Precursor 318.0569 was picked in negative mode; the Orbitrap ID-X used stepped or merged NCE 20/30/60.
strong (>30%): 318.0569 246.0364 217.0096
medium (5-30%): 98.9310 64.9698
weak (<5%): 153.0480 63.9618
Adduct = [M-H]-
Formula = C13H18ClNO4S
Smiles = CC(C)c1ccc(Cl)c(S(=O)(=O)N(C)C(C)C(=O)O)c1
Name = 2-[N-methyl-2-chloro-5-(propan-2-yl)benzenesulfonamido]propanoic acid
